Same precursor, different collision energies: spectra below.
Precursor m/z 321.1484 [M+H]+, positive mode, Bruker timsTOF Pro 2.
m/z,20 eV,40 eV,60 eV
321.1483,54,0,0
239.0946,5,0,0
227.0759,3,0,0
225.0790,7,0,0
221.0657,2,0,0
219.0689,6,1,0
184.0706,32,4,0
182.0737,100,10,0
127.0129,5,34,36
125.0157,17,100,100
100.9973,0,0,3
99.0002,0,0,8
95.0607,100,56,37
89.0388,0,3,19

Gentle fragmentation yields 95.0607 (C5H7N2+) as the main ion, while stronger fragmentation makes 125.0157 (C7H6Cl+) the main ion.
formula	C16H21ClN4O
smiles	CCN(CC(=O)NCc1cnn(C)c1)Cc1ccccc1Cl
name	2-{[(2-chlorophenyl)methyl](ethyl)amino}-N-[(1-methyl-1H-pyrazol-4-yl)methyl]acetamide
